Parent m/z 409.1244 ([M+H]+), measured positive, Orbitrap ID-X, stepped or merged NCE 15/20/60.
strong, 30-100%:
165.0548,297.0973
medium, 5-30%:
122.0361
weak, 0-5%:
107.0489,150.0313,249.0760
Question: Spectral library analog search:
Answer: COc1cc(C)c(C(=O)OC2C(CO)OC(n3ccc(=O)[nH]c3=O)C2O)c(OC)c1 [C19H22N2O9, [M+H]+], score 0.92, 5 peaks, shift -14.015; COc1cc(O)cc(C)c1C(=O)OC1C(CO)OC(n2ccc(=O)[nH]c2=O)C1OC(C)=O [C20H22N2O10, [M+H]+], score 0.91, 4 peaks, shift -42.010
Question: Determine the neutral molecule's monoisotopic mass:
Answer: 408.1169
Question: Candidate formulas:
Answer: C18H20N2O9 (+0.6 ppm), C19H19ClF2N4O2 (+1.6 ppm), C14H24F3O8P (+2.5 ppm), C19H16N6O5 (-2.7 ppm), C11H18ClFN10O4 (-3.4 ppm); 100 CHNOPSFCl formulas within 5 ppm
Question: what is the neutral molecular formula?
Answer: C18H20N2O9
Question: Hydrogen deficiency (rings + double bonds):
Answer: 10
Question: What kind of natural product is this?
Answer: Carbohydrates / Nucleosides
Question: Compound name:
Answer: Kipukasin H
Question: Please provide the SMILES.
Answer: c1cc(=O)[nH]c(=O)n1C1OC(CO)C(O)C1OC(=O)c1c(C)cc(O)cc1OC
